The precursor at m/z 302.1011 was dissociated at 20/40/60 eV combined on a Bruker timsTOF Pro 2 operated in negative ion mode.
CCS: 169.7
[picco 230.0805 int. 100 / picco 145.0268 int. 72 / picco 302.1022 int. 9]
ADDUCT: [M-H]-
FORMULA: C14H16F3NO3
FRAGMENTS: 230.0805 C11H11F3NO-; 145.0268 C7H4F3-
RDBE: 6
SMILES: CC(C)N(CCC(=O)O)C(=O)c1ccc(C(F)(F)F)cc1
